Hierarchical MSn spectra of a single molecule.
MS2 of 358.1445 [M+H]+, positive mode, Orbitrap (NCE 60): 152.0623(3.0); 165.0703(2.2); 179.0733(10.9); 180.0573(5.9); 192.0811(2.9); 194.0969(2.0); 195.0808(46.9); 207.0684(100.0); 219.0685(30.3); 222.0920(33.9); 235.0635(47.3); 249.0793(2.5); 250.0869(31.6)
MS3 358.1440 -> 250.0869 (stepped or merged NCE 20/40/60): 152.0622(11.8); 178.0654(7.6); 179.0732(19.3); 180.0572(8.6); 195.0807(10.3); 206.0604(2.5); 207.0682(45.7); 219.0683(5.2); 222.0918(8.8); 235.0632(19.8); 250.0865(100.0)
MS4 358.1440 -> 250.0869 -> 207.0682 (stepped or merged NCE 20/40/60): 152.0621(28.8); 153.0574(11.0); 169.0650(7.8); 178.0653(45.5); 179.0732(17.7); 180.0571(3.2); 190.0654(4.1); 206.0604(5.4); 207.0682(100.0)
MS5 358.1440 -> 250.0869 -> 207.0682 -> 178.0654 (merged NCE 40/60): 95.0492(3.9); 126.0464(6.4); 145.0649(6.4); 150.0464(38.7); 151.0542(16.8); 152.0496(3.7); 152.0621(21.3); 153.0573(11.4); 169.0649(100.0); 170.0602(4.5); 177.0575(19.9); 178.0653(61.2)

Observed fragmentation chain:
C23H20NO3+ -(C7H8O)-> C16H12NO2+ -(C2H3O)-> C14H9NO+ -(CHO)-> C13H8N+
1. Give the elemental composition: C23H19NO3
2. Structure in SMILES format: c1(C(=C2C(=O)Nc3ccccc32)c2ccc(OC)cc2)ccc(OC)cc1
